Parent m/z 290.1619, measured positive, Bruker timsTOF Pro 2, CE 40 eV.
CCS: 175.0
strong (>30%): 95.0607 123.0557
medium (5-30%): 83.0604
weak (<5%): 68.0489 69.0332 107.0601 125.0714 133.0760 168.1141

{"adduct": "[M+H]+", "formula": "C14H19N5O2", "smiles": "Cc1cnn(C2C(O)CC2NC(=O)Cc2nc[nH]c2C)c1"}
